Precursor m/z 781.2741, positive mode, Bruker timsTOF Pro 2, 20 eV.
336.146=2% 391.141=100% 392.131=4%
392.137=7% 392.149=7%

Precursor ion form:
[2M+H]+
Mass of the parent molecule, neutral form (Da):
390.1328
Neutral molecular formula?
C21H18N4O4
